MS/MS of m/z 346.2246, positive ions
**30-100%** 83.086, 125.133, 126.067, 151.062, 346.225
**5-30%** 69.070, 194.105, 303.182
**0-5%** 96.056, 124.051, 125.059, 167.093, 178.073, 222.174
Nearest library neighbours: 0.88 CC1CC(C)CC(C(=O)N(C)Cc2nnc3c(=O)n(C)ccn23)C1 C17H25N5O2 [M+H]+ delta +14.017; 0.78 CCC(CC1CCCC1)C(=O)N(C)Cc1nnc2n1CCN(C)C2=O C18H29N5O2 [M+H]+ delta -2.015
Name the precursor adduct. [M+H]+
Give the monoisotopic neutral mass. 345.2165
Anyone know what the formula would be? C18H27N5O2
Contained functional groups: amide
Any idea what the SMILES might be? CC(C)C1CCC(C(=O)N(C)Cc2nnc3c(=O)n(C)ccn23)CC1
Instrument: Bruker timsTOF Pro 2
Collision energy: 40 eV
Collision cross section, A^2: 192.8
